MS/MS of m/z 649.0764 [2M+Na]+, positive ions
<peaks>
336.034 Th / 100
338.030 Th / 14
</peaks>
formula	C13H15NO4S2
fragments	336.034 C13H15NNaO4S2+
instrument	Bruker timsTOF Pro 2
collision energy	stepped 20/40/60 eV
ccs	242.4
